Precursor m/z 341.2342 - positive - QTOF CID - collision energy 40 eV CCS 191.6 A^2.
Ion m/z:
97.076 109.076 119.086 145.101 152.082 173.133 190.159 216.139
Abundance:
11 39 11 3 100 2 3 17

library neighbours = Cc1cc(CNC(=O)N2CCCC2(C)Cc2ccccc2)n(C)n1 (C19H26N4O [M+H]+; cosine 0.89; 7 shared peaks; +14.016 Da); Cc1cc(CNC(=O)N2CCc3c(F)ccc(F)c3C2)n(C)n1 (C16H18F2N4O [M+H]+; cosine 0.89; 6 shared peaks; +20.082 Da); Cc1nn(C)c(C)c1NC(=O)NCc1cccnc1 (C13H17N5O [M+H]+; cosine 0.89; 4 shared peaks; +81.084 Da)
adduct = [M+H]+
formula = C20H28N4O
fragments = 216.139 C14H18NO+, 152.082 C7H10N3O+, 109.076 C6H9N2+
smiles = CCc1ccc(C2CCCN(C(=O)NCc3cc(C)nn3C)C2)cc1
name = N-[(1,3-dimethyl-1H-pyrazol-5-yl)methyl]-3-(4-ethylphenyl)piperidine-1-carboxamide
